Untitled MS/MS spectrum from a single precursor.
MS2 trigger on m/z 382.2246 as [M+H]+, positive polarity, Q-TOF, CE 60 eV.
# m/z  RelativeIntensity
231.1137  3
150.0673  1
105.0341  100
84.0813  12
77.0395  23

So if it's [M+H]+, the molecule itself is 382.2246 - 1.0073 = 381.2173 Da.
Mass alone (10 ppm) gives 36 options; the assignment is C21H27N5O2, error +2.2 ppm, RDBE 11.
Can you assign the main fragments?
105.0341 C7H5O+, loss of C14H23N5O; benzoyl
84.0813 C5H10N+, loss of C16H18N4O2; tetrahydropyridinium (piperidine type)
77.0395 C6H5+, loss of C15H23N5O2; phenyl
Matched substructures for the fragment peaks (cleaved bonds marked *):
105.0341 *C(=O)c1ccccc1
77.0395 *c1ccccc1
Record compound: N-(1-benzoylpiperidin-4-yl)-4-(1H-imidazol-1-yl)piperidine-1-carboxamide [C21H27N5O2] O=C(NC1CCN(C(=O)c2ccccc2)CC1)N1CCC(n2ccnc2)CC1
